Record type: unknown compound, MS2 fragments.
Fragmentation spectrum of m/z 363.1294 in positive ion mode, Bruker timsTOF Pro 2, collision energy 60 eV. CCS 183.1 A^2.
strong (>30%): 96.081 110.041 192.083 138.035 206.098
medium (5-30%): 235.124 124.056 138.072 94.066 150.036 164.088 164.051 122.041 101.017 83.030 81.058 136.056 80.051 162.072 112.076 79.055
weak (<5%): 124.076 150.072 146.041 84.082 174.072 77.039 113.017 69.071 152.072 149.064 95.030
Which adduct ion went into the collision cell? [M+H]+
What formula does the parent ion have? C17H20FN4O2S+
Formula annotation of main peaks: 192.083 C11H11FNO+, 110.041 C6H5FN+, 96.081 C6H10N+
What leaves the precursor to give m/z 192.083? C6H9N3OS
Elemental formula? C17H19FN4O2S
Name: N-(4-fluorophenyl)-1-{[(1,3-thiazol-2-yl)carbamoyl]methyl}piperidine-4-carboxamide
Compound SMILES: O=C(CN1CCC(C(=O)Nc2ccc(F)cc2)CC1)Nc1nccs1
